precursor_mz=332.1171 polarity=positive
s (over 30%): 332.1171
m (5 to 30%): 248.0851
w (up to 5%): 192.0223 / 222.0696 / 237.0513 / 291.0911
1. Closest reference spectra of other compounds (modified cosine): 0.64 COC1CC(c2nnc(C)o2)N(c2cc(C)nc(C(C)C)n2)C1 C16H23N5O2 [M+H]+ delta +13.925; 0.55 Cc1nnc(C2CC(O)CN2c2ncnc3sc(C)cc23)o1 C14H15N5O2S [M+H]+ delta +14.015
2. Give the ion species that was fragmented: [M+H]+
3. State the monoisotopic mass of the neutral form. 331.1103
4. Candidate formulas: C14H19ClFN3O3 (-0.2 ppm), C15H17N5O2S (-1.4 ppm), C12H15F2N5O4 (+1.9 ppm), C8H20ClFN7O2P (+2.9 ppm), C12H23F2NO3S2 (+3.3 ppm); 26 CHNOPSFCl formulas within 5 ppm
5. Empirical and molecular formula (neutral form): C15H17N5O2S
6. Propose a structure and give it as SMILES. COC1CC(c2nnc(C)o2)N(c2ncnc3sc(C)cc23)C1
7. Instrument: Orbitrap ID-X
8. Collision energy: NCE 20
